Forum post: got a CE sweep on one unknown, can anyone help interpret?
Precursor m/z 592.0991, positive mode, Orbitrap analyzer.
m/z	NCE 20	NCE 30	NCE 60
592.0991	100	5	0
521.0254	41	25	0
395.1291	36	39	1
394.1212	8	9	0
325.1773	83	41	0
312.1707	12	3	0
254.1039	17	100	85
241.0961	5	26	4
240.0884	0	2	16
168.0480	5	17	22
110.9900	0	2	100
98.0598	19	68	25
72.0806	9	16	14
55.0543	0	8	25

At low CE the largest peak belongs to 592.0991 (C23H27IN7O2S+); by high CE, 110.9900 (C5H3OS+) is largest.
Adduct	[M+H]+
Formula	C23H26IN7O2S
Class	Benzenoids > Benzene and substituted derivatives > N-phenylureas
Smiles	O=C(NCCCNc1nc(Nc2cccc(NC(=O)N3CCCC3)c2)ncc1I)c1cccs1
